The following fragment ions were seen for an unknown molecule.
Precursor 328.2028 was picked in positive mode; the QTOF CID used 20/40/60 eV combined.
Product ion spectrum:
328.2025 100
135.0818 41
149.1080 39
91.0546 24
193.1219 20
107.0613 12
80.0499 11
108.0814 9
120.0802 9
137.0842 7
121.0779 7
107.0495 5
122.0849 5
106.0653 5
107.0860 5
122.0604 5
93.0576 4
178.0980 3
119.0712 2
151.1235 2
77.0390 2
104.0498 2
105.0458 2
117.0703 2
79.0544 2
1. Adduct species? [M+H]+
2. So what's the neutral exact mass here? 327.1947
3. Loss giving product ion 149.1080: C10H13NO2
4. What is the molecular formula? C19H25N3O2
5. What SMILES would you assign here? CCOc1ccccc1CNC(=O)N(C)C(CC)c1ccncc1
